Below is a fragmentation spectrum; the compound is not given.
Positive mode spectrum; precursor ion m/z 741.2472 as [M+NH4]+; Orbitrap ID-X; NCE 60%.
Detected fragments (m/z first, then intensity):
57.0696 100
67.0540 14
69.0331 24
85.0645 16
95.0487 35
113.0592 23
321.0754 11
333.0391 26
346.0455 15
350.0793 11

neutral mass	723.2139
precursor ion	C34H40F3N2O13+
fragments	321.0754 C19H13O5+, 113.0592 C6H9O2+, 95.0487 C6H7O+, 85.0645 C5H9O+, 69.0331 C4H5O+, 67.0540 C5H7+, 57.0696 C4H9+
formula	C34H36F3NO13
rdbe	16
class	Anthracyclines
smiles	CCCCC(=O)OCC(=O)C1(O)Cc2c(O)c3c(c(O)c2C(OC2CC(NC(=O)C(F)(F)F)C(O)C(C)O2)C1)C(=O)c1c(OC)cccc1C3=O
name	Valrubicin
